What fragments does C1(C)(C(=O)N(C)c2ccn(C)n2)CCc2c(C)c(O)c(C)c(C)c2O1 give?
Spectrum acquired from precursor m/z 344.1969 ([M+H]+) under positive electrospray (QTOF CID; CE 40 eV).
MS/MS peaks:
STRONG (above 30% of base peak): 205.1229 [C13H17O2+]	165.0916 [C10H13O2+]	190.0993 [C10H12N3O+]	180.1138 [C9H14N3O+]
MEDIUM (5-30%): 152.1187 [C8H14N3+]	112.0875 [C5H10N3+]	149.0967 [C10H13O+]	187.1126 [C13H15O+]
